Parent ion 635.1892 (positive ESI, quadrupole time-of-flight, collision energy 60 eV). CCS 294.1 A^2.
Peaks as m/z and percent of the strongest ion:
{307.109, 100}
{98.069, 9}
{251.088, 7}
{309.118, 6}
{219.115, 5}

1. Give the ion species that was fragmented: [2M+Na]+
2. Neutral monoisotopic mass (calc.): 306.1004
3. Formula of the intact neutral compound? C18H14N2O3
4. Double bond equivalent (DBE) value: 13
